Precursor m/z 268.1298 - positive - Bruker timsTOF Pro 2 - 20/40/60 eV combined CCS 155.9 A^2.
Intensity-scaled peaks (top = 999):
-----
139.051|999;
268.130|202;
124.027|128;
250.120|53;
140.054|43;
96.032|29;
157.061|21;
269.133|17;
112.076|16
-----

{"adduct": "[M+H]+", "formula": "C12H17N3O4", "smiles": "COc1cc(C(=O)N2CCCC(C(=O)O)C2)nn1C"}
